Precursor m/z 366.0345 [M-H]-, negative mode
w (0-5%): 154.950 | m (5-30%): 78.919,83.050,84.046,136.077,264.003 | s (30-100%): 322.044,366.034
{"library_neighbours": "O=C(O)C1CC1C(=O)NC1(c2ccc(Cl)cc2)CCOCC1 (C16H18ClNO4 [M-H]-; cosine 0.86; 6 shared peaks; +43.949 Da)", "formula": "C16H18BrNO4", "fragments": "322.044 C15H17BrNO2-, 264.003 C12H11BrNO-, 154.950 C6H4Br-, 136.077 C8H10NO-, 84.046 C4H6NO-, 83.050 C5H7O-, 78.919 Br-", "neutral_losses": "CO2 (carbon dioxide) to 322.044", "smiles": "O=C(O)C1CC1C(=O)NC1(c2ccc(Br)cc2)CCOCC1", "instrument": "Bruker timsTOF Pro 2", "collision_energy": "stepped 20/40/60 eV", "ccs": "177.7"}
